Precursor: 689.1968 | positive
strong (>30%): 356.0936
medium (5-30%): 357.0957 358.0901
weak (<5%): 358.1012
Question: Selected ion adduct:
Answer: [2M+Na]+
Question: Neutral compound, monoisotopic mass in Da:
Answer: 333.1035
Question: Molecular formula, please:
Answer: C17H19NO4S
Question: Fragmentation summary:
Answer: 356.0936 C17H19NNaO4S+
Question: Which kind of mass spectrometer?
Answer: Bruker timsTOF Pro 2
Question: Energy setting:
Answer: 20 eV
Question: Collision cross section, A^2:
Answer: 251.3
